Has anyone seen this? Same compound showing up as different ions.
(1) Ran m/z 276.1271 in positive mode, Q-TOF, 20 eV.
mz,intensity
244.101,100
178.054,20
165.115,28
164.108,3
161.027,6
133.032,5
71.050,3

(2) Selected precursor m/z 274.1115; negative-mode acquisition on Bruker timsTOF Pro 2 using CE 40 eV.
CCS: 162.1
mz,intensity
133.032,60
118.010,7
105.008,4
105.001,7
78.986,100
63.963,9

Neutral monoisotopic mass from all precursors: 275.1198 from 276.1271 as [M+H]+, 275.1188 from 274.1115 as [M-H]-.
{"formula": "C12H21NO4S", "fragments": "from the [M-H]- precursor, 133.032 C5H9O2S-, 118.010 C4H6O2S-, 105.001 C3H5O2S-, 78.986 CH3O2S-, 63.963 O2S-", "smiles": "COC1CCCC1NC(=O)C1(S(C)(=O)=O)CCC1"}
